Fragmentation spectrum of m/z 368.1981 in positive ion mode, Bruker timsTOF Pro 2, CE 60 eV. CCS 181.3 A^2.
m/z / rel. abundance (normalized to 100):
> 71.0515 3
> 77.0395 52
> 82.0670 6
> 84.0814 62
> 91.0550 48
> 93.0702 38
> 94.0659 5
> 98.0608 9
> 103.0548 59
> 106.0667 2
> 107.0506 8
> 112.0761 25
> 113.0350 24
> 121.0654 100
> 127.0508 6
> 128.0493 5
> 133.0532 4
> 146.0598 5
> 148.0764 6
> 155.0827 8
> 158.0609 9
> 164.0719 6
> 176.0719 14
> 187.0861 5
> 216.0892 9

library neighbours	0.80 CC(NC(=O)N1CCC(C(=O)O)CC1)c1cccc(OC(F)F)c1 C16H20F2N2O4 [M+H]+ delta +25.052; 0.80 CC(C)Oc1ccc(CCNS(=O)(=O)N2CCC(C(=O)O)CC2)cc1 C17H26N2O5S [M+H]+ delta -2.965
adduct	[M+H]+
candidate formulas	C21H25N3O3 (+3.4 ppm), C21H25F4N (-4.1 ppm), C18H29N3O3S (-5.8 ppm), C26H25NO (-7.6 ppm); 46 CHNOPSFCl formulas within 10 ppm
formula	C21H25N3O3
fragments	121.0654 C8H9O+, 113.0350 C4H5N2O2+, 112.0761 C6H10NO+, 103.0548 C8H7+, 93.0702 C7H9+, 91.0550 C7H7+, 84.0814 C5H10N+, 77.0395 C6H5+
smiles	CN(C(=O)NCCc1cccc(O)c1)C1CCCN(c2ccccc2)C1=O
